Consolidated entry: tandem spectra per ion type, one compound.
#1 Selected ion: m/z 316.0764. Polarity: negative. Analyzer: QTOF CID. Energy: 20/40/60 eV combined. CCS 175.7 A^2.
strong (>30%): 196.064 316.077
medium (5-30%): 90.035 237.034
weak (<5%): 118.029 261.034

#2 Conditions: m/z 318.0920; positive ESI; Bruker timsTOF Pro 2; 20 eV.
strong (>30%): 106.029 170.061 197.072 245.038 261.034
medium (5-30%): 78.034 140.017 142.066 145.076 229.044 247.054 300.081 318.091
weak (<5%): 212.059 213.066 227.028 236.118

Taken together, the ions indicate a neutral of 317.0837 from 316.0764 as [M-H]-; 317.0847 from 318.0920 as [M+H]+.
1. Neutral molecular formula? C15H15N3O3S
2. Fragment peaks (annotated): from the [M-H]- precursor, 261.034 C12H9N2O3S-, 237.034 C10H9N2O3S-, 196.064 C12H8N2O-, 118.029 C7H4NO-, 90.035 C6H4N-
3. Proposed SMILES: O=C(Nc1cccc(S(=O)(=O)NC2CC2)c1)c1ccccn1
4. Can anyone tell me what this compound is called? N-[3-(cyclopropylsulfamoyl)phenyl]pyridine-2-carboxamide
